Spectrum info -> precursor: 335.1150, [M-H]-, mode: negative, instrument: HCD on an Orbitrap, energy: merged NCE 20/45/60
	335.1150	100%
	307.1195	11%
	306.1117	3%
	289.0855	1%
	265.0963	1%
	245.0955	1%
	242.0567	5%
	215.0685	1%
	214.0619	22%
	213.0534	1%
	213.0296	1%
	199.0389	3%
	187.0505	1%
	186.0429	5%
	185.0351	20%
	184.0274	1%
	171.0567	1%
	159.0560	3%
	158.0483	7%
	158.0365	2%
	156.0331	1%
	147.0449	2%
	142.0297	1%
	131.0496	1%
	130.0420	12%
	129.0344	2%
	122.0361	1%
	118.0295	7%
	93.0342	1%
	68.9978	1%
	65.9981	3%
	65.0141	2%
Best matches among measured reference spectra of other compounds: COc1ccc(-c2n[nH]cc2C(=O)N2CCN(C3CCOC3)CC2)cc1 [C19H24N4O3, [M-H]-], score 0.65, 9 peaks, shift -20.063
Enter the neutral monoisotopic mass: 336.1222
Formulas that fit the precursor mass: C18H16N4O3 (+0.1 ppm), C11H21F4N2O3P (-0.9 ppm), C15H25FO3S2 (-1.9 ppm), C13H25ClF3O2P (-3.0 ppm); 34 CHNOPSFCl formulas within 5 ppm
Write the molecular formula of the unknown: C18H16N4O3
Losses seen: CO (carbon monoxide) to 307.1195
What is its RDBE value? 13
Top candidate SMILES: CN(Cc1ccncc1)C(=O)c1cn[nH]c1-c1ccc2c(c1)OCO2
Compound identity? 5-(1,3-dioxaindan-5-yl)-N-methyl-N-[(pyridin-4-yl)methyl]-1H-pyrazole-4-carboxamide
